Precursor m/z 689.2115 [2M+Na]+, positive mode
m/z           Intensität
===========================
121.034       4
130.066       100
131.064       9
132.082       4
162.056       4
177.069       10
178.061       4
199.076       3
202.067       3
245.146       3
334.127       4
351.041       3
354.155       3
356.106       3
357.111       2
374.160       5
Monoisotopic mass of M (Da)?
333.1113
State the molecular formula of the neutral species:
C19H15N3O3
Main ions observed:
162.056 C9H8NO2+, 132.082 C9H10N+, 130.066 C9H8N+
Diagnostic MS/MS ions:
130.066 = indolylmethyl (quinolinium)
Does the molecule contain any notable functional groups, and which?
amide; imide; benzene ring; indole
Can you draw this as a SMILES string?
CN1C(=O)c2ccc(NC(=O)Cc3c[nH]c4ccccc34)cc2C1=O
Identified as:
2-(1H-indol-3-yl)-N-(2-methyl-1,3-dioxo-2,3-dihydro-1H-isoindol-5-yl)acetamide
Instrument:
Bruker timsTOF Pro 2
CE:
60 eV
Collision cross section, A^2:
258.4
